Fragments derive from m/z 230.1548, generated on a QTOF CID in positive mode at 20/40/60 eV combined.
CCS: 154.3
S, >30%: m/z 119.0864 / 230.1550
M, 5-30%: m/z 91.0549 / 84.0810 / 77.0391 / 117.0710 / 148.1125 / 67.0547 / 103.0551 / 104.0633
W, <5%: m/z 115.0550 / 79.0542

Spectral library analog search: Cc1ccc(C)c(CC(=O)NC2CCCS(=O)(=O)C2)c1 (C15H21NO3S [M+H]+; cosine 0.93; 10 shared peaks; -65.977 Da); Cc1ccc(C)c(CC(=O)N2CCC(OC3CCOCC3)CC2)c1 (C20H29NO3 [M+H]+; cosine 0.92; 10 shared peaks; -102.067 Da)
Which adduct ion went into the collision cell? [M+H-NH3]+
Elemental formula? C15H22N2O
Which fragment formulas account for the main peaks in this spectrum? 148.1125 C10H14N+, 119.0864 C9H11+, 117.0710 C9H9+, 103.0551 C8H7+, 91.0549 C7H7+, 84.0810 C5H10N+, 77.0391 C6H5+, 67.0547 C5H7+
Characteristic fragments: 91.0549 = benzyl/tropylium, 77.0391 = phenyl
Putative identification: N-(2-amino-2-cyclopropylethyl)-2-(2,5-dimethylphenyl)acetamide
Top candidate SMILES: Cc1ccc(C)c(CC(=O)NCC(N)C2CC2)c1
